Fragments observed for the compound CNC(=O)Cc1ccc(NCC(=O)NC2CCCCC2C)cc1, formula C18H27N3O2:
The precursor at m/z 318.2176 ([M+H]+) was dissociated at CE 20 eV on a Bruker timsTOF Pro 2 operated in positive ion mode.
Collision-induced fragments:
97.101 6
114.128 33
177.103 100
191.081 3
222.124 27
259.181 13
287.175 8
318.218 35
